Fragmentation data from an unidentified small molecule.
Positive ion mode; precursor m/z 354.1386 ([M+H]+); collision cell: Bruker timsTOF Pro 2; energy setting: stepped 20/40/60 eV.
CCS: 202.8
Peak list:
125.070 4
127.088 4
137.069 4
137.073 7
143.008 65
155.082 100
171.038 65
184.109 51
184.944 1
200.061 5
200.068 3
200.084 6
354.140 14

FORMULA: C17H21ClFN3O2
SMILES: CC(C)(NCc1nnc(C2CCCOC2)o1)c1cccc(Cl)c1F
